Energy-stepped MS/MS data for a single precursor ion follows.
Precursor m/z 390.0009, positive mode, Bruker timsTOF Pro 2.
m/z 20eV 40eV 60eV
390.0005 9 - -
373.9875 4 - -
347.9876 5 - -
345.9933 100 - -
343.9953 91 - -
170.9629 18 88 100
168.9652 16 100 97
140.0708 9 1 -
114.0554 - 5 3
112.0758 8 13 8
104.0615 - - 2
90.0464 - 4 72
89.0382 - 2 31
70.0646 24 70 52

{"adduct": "[M+H]+", "fragments": "343.9953 C13H15BrNO3S+; 168.9652 C7H6Br+; 112.0758 C6H10NO+; 90.0464 C7H6+; 89.0382 C7H5+; 70.0646 C4H8N+", "formula": "C14H16BrNO5S", "smiles": "C(C(=O)N1CCCC1C(=O)O)S(=O)(=O)Cc1cccc(Br)c1"}
